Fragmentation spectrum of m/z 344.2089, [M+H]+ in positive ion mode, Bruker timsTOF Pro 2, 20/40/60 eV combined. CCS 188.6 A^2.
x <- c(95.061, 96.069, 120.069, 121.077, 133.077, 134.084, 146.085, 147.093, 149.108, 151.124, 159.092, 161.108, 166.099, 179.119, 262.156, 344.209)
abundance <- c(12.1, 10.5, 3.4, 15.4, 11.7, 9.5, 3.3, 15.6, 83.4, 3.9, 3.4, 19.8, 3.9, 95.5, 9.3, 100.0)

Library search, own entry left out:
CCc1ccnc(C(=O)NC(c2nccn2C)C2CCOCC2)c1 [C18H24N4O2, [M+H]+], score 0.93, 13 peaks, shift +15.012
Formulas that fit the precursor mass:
C10H27ClFN9O (+1.5 ppm), C18H25N5O2 (+2.3 ppm), C18H33NOS2 (+3.7 ppm), C10H29N7O4S (+4.2 ppm), C13H23F2N9 (-8.2 ppm); 28 CHNOPSFCl formulas within 10 ppm
Formula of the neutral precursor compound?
C18H25N5O2
Resolved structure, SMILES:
CN(C)c1ccnc(C(=O)NC(c2nccn2C)C2CCOCC2)c1
Assigned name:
4-(dimethylamino)-N-[(1-methyl-1H-imidazol-2-yl)(oxan-4-yl)methyl]pyridine-2-carboxamide
